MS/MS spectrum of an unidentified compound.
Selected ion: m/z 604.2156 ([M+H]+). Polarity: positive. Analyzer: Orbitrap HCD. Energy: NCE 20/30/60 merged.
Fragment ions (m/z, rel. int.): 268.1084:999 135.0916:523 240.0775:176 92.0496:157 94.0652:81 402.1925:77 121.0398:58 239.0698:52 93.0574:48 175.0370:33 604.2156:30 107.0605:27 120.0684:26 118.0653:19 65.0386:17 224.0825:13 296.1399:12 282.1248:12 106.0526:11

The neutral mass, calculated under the [M+H]+ assumption, is 604.2156 - 1.0073 = 603.2083 Da.
formula_candidates=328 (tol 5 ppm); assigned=C32H28F3N5O4; error=-1.7 ppm; rdbe=20
With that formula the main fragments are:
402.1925 C23H24N5O2+, loss of C9H5F3O2
268.1084 C15H14N3O2+, loss of C17H15F3N2O2
135.0916 C8H11N2+, loss of C24H18F3N3O4
94.0652 C6H8N+, loss of C26H21F3N4O4
92.0496 C6H6N+, loss of C26H23F3N4O4
Formula C32H28F3N5O4 - structure CCOc1ccc(-n2c(C(C)N(Cc3cccnc3)C(=O)Cc3ccc(OC(F)(F)F)cc3)nc3ncccc3c2=O)cc1.
